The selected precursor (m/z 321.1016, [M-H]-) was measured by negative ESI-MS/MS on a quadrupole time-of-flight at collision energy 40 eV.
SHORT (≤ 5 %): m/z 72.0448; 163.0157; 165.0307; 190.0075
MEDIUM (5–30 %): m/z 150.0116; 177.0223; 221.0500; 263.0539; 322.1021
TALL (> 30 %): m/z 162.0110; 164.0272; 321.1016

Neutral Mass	322.1084
Formula	C16H19ClN2O3
Rdbe	8
Groups	amide, alcohol, benzene ring, indole, aryl chloride
Smiles	O=C(Cc1c[nH]c2ccc(Cl)cc12)NCC1(O)CCOCC1
Name	2-(5-chloro-1H-indol-3-yl)-N-[(4-hydroxyoxan-4-yl)methyl]acetamide
